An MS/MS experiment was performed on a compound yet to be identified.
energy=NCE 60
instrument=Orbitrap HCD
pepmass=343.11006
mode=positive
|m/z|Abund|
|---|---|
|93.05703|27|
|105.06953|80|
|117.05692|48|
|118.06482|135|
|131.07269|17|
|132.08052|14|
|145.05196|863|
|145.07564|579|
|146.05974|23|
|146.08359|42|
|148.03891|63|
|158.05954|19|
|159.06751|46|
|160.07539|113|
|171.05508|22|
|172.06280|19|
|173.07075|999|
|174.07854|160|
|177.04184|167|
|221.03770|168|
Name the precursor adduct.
[M+H]+
Formula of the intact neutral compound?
C18H18N2O3S
Any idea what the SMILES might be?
Cc1cccc(CS(=O)(=O)NCc2ccc(-c3ccco3)nc2)c1
